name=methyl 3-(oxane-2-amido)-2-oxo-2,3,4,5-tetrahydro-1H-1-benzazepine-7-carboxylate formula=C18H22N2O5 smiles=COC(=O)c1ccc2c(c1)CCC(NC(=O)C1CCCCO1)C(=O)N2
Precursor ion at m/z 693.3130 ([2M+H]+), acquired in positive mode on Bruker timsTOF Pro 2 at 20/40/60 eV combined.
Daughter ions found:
85.0652 10 C5H9O+
190.0863 25 C11H12NO2+
235.1101 34
347.1590 100 C18H23N2O5+
Ion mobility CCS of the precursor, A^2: 258.3
